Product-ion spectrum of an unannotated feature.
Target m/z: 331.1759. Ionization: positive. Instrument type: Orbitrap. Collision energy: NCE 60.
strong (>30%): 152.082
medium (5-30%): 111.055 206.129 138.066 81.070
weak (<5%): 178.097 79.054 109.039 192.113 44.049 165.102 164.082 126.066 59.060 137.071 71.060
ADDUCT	[M+H]+
PRECURSOR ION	C17H23N4O3+
FORMULA	C17H22N4O3
RDBE	9
GROUPS	methoxy, aniline nitrogen, pyridine, piperidine, pyrimidine
SMILES	COc1cc(N2CCCC(COc3cccc(OC)n3)C2)ncn1
